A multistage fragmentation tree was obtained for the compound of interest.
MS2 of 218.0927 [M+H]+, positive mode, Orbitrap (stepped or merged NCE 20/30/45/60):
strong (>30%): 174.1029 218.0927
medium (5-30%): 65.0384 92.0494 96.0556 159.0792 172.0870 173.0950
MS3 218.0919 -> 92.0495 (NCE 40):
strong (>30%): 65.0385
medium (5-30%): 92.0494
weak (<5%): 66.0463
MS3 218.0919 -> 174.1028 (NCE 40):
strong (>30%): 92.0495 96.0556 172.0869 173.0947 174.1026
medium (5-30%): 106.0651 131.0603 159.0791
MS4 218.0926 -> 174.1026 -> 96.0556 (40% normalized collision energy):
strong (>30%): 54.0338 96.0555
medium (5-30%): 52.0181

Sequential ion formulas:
C11H12N3O2+ -(C5H6N2O2)-> C6H6N+
C11H12N3O2+ -(CO2)-> C10H12N3+ -(C6H6)-> C4H6N3+
{"formula": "C11H11N3O2", "smiles": "c1cn(C)nc1Nc1ccc(C(=O)O)cc1", "name": "4-[(1-methyl-1H-pyrazol-3-yl)amino]benzoic acid"}
